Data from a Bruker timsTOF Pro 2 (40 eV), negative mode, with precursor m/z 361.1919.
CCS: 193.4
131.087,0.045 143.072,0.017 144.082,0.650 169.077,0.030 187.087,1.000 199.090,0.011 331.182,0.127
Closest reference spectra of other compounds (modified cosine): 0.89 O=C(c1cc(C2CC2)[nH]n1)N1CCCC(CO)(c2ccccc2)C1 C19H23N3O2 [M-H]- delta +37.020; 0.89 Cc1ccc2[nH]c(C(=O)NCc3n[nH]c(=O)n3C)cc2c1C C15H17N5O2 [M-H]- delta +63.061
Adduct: [M-H]-
Formulas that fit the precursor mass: C23H26N2O2 (-0.7 ppm), C14H28FN6O2P (-1.0 ppm), C18H27ClN6 (+1.7 ppm), C20H27FN2O3 (-3.9 ppm), C15H31ClN6S (-7.6 ppm); 41 CHNOPSFCl formulas within 10 ppm
What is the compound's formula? C23H26N2O2
Which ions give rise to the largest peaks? 331.182 C22H23N2O-, 187.087 C11H11N2O-, 144.082 C10H10N-, 131.087 C10H11-
Anyone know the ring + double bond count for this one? 12
Moieties: amide; alcohol; benzene ring; indole; piperidine
SMILES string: c1ccc(C2(CO)CCCN(C(=O)c3cc4c(C)cc(C)cc4[nH]3)C2)cc1
